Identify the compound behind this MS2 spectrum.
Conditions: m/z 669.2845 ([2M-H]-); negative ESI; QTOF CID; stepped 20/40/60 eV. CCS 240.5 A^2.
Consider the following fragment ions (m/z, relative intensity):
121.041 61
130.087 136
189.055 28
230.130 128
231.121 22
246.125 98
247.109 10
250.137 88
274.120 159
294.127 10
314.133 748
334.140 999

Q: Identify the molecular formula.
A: C14H20F3N3O3
Q: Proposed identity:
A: (2S)-4-methyl-2-[4,4,4-trifluoro-3-(1-methyl-1H-imidazol-2-yl)butanamido]pentanoic acid
Q: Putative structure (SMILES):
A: CC(C)CC(NC(=O)CC(c1nccn1C)C(F)(F)F)C(=O)O
